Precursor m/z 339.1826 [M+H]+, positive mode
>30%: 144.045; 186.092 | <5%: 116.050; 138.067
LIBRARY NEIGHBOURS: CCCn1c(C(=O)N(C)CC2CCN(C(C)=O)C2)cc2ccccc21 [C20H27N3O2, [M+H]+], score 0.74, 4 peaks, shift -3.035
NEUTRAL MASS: 338.1743
CANDIDATE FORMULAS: C15H30O6S (-2.9 ppm), C19H22N4O2 (+3.1 ppm), C14H28FN2O4P (-5.2 ppm), C15H28ClFN2O3 (-5.7 ppm), C16H23F5N2 (-8.3 ppm); 36 CHNOPSFCl formulas within 10 ppm
FORMULA: C19H22N4O2
GROUPS: amide; benzene ring; indole; pyrrolidine
SMILES: CCCn1cc(C(=O)N2CCCC2c2noc(C)n2)c2ccccc21
INSTRUMENT: Bruker timsTOF Pro 2
COLLISION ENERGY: 40 eV
CCS: 182.7
